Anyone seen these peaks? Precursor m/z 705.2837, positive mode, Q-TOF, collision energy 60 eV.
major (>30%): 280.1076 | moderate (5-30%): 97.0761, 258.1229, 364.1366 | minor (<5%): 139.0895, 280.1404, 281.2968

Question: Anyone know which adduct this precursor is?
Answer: [2M+Na]+
Question: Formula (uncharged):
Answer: C17H19N5O3
Question: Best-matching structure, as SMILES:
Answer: o1nc(C)nc1C1CN(C(=O)COc2ccccc2C#N)CCN1C
